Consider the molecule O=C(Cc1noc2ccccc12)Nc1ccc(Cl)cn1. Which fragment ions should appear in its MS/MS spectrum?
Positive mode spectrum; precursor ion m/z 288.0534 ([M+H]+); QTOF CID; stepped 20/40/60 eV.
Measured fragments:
mid:
77.039, 104.050, 111.995, 160.040, 288.054
high:
129.022, 132.045
